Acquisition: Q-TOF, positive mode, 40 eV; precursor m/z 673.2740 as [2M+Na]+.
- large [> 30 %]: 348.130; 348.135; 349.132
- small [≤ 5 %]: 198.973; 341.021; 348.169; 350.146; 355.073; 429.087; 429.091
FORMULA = C18H19N3O3
RDBE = 11
